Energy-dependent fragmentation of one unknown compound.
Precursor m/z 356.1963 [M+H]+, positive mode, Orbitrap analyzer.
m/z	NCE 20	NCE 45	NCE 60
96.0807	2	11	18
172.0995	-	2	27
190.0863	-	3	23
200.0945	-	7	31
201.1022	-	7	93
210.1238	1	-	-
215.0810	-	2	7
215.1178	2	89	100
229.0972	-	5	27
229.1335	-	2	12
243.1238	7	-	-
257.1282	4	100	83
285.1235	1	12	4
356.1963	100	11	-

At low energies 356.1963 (C20H26N3O3+) dominates the spectrum; 215.1178 (C13H15N2O+) does so at high energies.
Q: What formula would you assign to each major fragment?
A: 285.1235 C16H17N2O3+, 257.1282 C15H17N2O2+, 229.1335 C14H17N2O+, 229.0972 C13H13N2O2+, 215.1178 C13H15N2O+, 201.1022 C12H13N2O+, 200.0945 C12H12N2O+, 172.0995 C11H12N2+
Q: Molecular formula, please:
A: C20H25N3O3
Q: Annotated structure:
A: COc1ccc2c(C)cc(N3CCOC(C(=O)N4CCCC4)C3)nc2c1
Q: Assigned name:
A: 7-methoxy-4-methyl-2-[2-(pyrrolidine-1-carbonyl)morpholin-4-yl]quinoline
